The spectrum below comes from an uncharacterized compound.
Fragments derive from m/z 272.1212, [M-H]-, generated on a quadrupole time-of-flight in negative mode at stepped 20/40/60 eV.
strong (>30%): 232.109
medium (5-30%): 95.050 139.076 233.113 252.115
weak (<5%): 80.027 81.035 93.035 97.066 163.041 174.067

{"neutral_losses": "FH (hydrogen fluoride) to 252.115", "formula": "C12H17F2N3O2", "smiles": "Cc1[nH]nc(C(F)F)c1NC(=O)C1OC(C)CC1C"}
